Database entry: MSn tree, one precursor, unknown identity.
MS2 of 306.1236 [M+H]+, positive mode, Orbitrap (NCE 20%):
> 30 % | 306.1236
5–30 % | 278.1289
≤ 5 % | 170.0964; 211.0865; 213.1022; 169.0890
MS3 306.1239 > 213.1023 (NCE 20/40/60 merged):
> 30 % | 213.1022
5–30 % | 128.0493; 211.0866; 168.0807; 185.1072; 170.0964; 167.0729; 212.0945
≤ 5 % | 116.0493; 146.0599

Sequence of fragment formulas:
C18H16N3O2+ -(C5H3NO)-> C13H13N2O+
{"formula": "C18H15N3O2", "smiles": "O=C(NN=Cc1ccoc1)c1cc(C2CC2)nc2ccccc12"}
